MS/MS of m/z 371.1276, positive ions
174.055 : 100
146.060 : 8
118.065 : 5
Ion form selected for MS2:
[M+H]+
Empirical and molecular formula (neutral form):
C19H19ClN4O2
Precursor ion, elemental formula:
C19H20ClN4O2+
Identify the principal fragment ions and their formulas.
174.055 C10H8NO2+, 146.060 C9H8NO+, 118.065 C8H8N+
Detected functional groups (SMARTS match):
amide; lactam; benzene ring; pyridine; piperazine; aryl chloride
Any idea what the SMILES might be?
O=C1CCc2cc(C(=O)N3CCN(c4ccc(Cl)cn4)CC3)ccc2N1
Instrument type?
Bruker timsTOF Pro 2
Collision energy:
40 eV
Collision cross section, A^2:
188.8
